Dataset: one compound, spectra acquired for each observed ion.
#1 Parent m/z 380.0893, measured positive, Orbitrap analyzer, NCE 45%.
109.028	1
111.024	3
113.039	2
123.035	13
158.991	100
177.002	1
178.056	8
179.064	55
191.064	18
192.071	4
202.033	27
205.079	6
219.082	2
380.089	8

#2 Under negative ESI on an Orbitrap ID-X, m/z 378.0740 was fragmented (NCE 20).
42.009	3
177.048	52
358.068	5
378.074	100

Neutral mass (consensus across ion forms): 379.0820 from 380.0893 as [M+H]+, 379.0813 from 378.0740 as [M-H]-
- Formula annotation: C17H18FN3O2S2
- Give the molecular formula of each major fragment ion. from the [M-H]- precursor, 358.068 C17H16N3O2S2-
- Elucidated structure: c1ccc(-c2c(C)nn(CCNS(=O)(=O)c3ccccc3F)c2C)s1
